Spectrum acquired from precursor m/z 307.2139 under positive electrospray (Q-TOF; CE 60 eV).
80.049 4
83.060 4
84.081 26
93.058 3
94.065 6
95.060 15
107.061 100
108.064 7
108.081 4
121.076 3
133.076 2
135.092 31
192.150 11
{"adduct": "[M+H]+", "formula": "C16H26N4O2", "fragments": "192.150 C11H18N3+; 135.092 C8H11N2+; 107.061 C6H7N2+; 95.060 C5H7N2+; 84.081 C5H10N+", "groups": "amide, tertiary amine, piperidine, morpholine, pyrazole", "smiles": "CC(C(=O)N1CCOCC1)N1CCC(c2cnn(C)c2)CC1"}
